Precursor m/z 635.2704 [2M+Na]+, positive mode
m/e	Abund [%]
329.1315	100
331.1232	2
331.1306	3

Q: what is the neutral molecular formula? C16H22N2O2S
Q: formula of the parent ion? C32H44N4NaO4S2+
MS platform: Bruker timsTOF Pro 2
Collision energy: 20 eV
Collision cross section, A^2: 249.2
